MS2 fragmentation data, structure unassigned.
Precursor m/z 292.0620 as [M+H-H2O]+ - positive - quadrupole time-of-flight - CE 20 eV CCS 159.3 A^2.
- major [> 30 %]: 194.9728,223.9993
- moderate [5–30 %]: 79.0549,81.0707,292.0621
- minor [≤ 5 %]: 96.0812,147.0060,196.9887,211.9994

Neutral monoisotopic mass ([M+H-H2O]+): 292.0620 + 17.0033 = 309.0653 Da
Of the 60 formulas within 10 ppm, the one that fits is C12H14F3NO3S (+2.1 ppm, RDBE 5).
Sub-formulas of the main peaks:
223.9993 C7H5F3NO2S+, loss of C5H8
211.9994 C6H5F3NO2S+, loss of C6H8
194.9728 C6H2F3O2S+, loss of C6H11N
81.0707 C6H9+, loss of C6H4F3NO2S
Record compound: 2,4,6-trifluoro-N-{[(1R,2S)-2-hydroxycyclopentyl]methyl}benzene-1-sulfonamide [C12H14F3NO3S] O=S(=O)(NCC1CCCC1O)c1c(F)cc(F)cc1F
